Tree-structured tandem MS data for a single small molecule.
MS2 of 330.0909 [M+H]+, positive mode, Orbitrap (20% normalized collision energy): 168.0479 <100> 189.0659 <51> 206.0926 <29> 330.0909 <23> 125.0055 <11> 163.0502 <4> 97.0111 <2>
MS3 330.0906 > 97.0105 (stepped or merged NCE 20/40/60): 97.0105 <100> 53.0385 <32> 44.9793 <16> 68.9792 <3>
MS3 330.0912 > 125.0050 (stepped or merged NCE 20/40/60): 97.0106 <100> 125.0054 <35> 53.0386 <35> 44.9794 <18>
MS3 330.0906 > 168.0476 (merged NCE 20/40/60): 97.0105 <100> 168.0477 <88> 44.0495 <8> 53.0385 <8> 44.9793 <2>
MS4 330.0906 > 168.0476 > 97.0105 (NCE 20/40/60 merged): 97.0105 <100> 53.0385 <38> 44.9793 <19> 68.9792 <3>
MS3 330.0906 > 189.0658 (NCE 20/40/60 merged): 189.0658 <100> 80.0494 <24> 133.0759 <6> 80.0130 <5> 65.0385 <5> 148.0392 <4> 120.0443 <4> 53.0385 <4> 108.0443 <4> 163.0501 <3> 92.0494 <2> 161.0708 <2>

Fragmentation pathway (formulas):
C16H16N3O3S+ -(C11H11N3O3)-> C5H5S+
C16H16N3O3S+ -(C10H11N3O2)-> C6H5OS+
C16H16N3O3S+ -(C8H6N2O2)-> C8H10NOS+ -(C3H5NO)-> C5H5S+
C16H16N3O3S+ -(C6H7NOS)-> C10H9N2O2+
formula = C16H15N3O3S
smiles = O=C(Cc1cccs1)NCCn1nc(-c2ccco2)ccc1=O
